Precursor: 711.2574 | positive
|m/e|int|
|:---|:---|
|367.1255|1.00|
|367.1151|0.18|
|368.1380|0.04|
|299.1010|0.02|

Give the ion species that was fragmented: [2M+Na]+
Give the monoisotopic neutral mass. 344.1348
Which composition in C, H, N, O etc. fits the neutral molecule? C16H19F3N2O3
Instrument: Bruker timsTOF Pro 2
CE: stepped 20/40/60 eV
CCS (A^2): 238.9
